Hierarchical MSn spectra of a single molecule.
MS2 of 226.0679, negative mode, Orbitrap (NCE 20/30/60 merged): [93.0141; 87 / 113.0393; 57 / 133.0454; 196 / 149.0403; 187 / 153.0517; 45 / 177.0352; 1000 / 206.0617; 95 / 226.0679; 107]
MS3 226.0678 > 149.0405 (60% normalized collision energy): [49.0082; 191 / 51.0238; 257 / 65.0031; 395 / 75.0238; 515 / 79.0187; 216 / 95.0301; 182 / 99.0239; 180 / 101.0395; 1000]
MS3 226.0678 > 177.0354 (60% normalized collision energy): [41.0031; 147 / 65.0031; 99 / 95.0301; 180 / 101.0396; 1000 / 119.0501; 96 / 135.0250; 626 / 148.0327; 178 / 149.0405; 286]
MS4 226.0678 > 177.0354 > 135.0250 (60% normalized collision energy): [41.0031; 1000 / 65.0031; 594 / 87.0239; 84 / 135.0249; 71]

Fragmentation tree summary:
C11H10F2NO2- -(C2H4FNO)-> C9H6FO-
C11H10F2NO2- -(CH4FN)-> C10H6FO2- -(C2H2O)-> C8H4FO-
ADDUCT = [M-H]-
FORMULA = C11H11F2NO2
NAME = (3S,4R)-4-(2,4-DIFLUOROPHENYL)PYRROLIDINE-3-CARBOXYLIC ACID
SMILES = c1cc(F)cc(F)c1C1CNCC1C(=O)O
